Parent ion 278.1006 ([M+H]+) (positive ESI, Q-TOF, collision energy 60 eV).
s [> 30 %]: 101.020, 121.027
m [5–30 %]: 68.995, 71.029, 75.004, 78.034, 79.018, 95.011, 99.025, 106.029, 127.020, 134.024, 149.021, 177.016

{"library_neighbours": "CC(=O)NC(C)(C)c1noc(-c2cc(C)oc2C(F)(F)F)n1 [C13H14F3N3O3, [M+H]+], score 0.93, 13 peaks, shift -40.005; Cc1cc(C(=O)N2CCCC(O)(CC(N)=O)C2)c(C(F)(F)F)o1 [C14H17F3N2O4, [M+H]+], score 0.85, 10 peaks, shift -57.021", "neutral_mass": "277.0926", "candidate_formulas": "C12H14F3NO3 (+2.7 ppm), C12H17F2NO2S (-5.4 ppm), C6H15F3N5O2P (+6.4 ppm), C9H18F3NO3S (-9.5 ppm); 24 CHNOPSFCl formulas within 10 ppm", "formula": "C12H14F3NO3", "fragments": "177.016 C7H4F3O2+, 149.021 C6H4F3O+, 121.027 C5H4F3+", "groups": "amide; furan; trifluoromethyl", "smiles": "Cc1cc(C(=O)NCC2CCCO2)c(C(F)(F)F)o1"}
